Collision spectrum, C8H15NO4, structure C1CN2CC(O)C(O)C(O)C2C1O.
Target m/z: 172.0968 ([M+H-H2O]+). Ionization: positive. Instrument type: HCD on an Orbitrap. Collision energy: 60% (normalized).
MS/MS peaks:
above 30% of base peak: 44.0495,55.0540,67.0541,69.0334,112.0753
